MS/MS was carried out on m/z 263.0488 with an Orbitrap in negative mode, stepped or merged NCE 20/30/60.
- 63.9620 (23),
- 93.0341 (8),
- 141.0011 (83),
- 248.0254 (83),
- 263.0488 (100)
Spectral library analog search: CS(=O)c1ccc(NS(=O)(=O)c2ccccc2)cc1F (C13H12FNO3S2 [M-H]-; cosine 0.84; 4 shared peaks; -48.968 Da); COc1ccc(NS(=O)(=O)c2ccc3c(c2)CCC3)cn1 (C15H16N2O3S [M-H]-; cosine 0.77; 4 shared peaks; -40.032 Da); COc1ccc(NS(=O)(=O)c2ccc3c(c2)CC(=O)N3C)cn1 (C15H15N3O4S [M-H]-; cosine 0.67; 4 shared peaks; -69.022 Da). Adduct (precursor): [M-H]-. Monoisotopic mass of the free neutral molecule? 264.0569. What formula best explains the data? C12H12N2O3S. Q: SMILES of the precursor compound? COc1ccc(NS(=O)(=O)c2ccccc2)cn1.
